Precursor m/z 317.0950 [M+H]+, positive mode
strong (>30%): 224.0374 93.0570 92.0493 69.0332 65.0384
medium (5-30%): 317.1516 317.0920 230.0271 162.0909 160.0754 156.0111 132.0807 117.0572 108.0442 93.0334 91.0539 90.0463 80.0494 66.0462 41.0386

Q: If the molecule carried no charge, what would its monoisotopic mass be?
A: 316.0882
Q: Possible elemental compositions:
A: C15H18ClFO4 (-0.1 ppm), C16H16N2O3S (-1.4 ppm), C9H19ClFN4O3P (+3.1 ppm), C9H16N8OS2 (-3.6 ppm), C11H19F3N2OS2 (-4.3 ppm); 34 CHNOPSFCl formulas within 5 ppm
Q: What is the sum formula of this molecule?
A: C16H16N2O3S
Q: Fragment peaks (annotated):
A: 224.0374 C10H10NO3S+, 93.0570 C6H7N+, 69.0332 C4H5O+
Q: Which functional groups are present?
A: amide; aniline nitrogen; sulfonamide; benzene ring
Q: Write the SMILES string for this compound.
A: O=C(Nc1ccc(S(=O)(=O)Nc2ccccc2)cc1)C1CC1
Q: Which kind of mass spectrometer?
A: Orbitrap ID-X, MSn scans merged into one pseudo-MS2
Q: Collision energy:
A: merged NCE 20/30/40/60
